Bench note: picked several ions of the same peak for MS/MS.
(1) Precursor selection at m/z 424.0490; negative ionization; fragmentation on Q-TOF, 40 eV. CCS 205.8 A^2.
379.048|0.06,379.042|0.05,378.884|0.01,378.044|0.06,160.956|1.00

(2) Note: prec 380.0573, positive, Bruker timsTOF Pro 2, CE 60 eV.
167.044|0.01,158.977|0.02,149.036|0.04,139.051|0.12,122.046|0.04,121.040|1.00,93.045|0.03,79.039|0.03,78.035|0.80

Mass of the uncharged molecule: 379.0508 from 424.0490 as [M+HCOO]-; 379.0500 from 380.0573 as [M+H]+.
Based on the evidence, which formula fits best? C17H15Cl2N3O3
Which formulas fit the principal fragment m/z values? from the [M+H]+ precursor, 121.040 C6H5N2O+, 78.035 C5H4N+
Which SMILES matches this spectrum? NC(=O)c1ccc(C(=O)N2CCC(Oc3ccc(Cl)c(Cl)c3)C2)nc1
